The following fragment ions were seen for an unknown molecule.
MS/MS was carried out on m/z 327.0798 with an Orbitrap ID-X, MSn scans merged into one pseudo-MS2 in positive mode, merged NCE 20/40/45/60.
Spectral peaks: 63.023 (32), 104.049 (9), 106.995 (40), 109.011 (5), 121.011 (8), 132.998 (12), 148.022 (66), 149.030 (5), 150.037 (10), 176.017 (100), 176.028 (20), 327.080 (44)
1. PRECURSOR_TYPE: [M+H]+
2. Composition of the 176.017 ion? C9H6NOS+
3. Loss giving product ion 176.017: C8H9NO2
4. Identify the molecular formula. C17H14N2O3S
5. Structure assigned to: 4-[[(2-methyl-1,3-benzothiazol-6-yl)-oxomethyl]amino]benzoic acid methyl ester
6. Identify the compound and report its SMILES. COC(=O)c1ccc(NC(=O)c2ccc3nc(C)sc3c2)cc1
